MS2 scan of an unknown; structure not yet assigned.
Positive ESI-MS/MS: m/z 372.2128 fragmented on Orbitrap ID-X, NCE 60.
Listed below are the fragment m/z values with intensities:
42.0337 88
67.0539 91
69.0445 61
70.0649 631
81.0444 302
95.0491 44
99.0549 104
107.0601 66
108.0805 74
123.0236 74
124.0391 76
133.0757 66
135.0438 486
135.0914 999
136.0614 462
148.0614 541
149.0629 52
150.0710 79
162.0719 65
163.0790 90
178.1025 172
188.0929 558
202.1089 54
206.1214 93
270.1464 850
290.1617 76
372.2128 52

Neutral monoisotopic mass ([M+H]+): 372.2128 - 1.0073 = 371.2055 Da
Neutral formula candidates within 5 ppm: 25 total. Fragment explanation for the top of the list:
C18H33N3OS2 -2.6 ppm, 54%
C16H24F3N7 +2.7 ppm, 84%
C18H30FN3O2S +3.4 ppm, 58%
C18H25N7O2 -3.9 ppm, 88%
C18H25N7O2 was retained as the molecular formula: -3.9 ppm, RDBE 10, best fragment agreement.
How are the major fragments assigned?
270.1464 C13H16N7+, loss of C5H10O2
188.0929 C9H10N5+, loss of C9H16N2O2
148.0614 C6H6N5+, loss of C12H20N2O2
136.0614 C5H6N5+, loss of C13H20N2O2; protonated adenine
135.0914 C8H11N2+, loss of C10H15N5O2
81.0444 C4H5N2+, loss of C14H21N5O2
70.0649 C4H8N+, loss of C14H18N6O2
Explained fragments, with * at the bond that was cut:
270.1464 *n1cnc2c(N3CCCC(c4ccn[nH]4)C3)ncnc21
135.0914 *CCCC(C*)c1ccn[nH]1
81.0444 *C(*)c1ccn[nH]1
The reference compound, c12ncnc(N3CCCC(c4ccn[nH]4)C3)c1ncn2CC(C)(CO)CO, has the formula C18H25N7O2.
